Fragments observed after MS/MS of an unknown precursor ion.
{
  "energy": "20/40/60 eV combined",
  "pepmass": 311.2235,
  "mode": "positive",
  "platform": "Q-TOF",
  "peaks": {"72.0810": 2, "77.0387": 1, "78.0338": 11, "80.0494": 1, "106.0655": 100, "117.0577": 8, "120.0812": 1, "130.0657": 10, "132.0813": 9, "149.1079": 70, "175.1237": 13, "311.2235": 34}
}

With [M+H]+ as the ion type, we get M = 311.2235 - 1.0073 = 310.2162.
Tolerance 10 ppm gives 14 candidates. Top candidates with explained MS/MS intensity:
C19H26N4 +1.5 ppm, 100%
C16H27FN4O -2.1 ppm, 96%
C18H31ClN2 -4.4 ppm, 82%
C16H30N4S -9.3 ppm, 96%
Top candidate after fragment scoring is C19H26N4 at +1.5 ppm with RDBE 9.
Subformula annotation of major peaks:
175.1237 C11H15N2+, loss of C8H12N2
149.1079 C9H13N2+, loss of C10H14N2
132.0813 C9H10N+, loss of C10H17N3
130.0657 C9H8N+, loss of C10H19N3
117.0577 C8H7N+, loss of C11H20N3
106.0655 C7H8N+, loss of C12H19N3
78.0338 C5H4N+, loss of C14H23N3
Putative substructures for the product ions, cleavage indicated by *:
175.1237 *CC1CCN(C)C1c1cccnc1
149.1079 *CN(C)C(C)c1ccccn1
106.0655 *C(C)c1ccccn1
Assigned: methyl({[(2R,3S)-1-methyl-2-(pyridin-3-yl)pyrrolidin-3-yl]methyl})[1-(pyridin-2-yl)ethyl]amine / C19H26N4 / CC(c1ccccn1)N(C)CC1CCN(C)C1c1cccnc1
